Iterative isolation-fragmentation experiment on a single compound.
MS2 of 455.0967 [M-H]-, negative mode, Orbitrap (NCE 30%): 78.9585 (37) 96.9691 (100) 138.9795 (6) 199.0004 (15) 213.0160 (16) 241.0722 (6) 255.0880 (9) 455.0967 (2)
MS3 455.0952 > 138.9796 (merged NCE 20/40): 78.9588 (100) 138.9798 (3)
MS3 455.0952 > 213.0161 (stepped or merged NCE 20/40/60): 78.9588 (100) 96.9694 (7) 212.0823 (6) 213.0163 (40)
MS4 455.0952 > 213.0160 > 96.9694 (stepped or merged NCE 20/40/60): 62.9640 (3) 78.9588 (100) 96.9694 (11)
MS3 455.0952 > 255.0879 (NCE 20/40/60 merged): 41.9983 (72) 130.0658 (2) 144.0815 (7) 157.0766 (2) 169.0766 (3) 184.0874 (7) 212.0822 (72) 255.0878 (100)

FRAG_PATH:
C17H20N4O9P- -(C15H16N4O4)-> C2H4O5P-
C17H20N4O9P- -(C12H10N4O2)-> C5H10O7P-
formula: C17H21N4O9P
np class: Alkaloids / Pseudoalkaloids
name: flavin mononucleotide
smiles: Cc1cc2nc3c(=O)[nH]c(=O)nc-3n(CC(O)C(O)C(O)COP(=O)(O)O)c2cc1C
